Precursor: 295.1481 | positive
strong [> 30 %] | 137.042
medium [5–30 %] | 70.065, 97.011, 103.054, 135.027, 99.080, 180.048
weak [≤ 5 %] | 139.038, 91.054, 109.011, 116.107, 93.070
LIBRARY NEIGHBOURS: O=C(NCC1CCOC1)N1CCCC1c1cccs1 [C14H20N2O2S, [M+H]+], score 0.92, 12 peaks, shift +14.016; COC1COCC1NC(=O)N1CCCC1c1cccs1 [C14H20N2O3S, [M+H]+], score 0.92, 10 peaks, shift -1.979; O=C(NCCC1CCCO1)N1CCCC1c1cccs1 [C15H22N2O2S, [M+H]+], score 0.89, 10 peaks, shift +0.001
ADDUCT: [M+H]+
FORMULA: C15H22N2O2S
DIAGNOSTIC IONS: 70.065 = pyrrolinium (proline/pyrrolidine immonium)
SMILES: CC(NC(=O)N1CCCC1c1cccs1)C1CCCO1
INSTRUMENT: Bruker timsTOF Pro 2
COLLISION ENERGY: 40 eV
CCS: 162.3
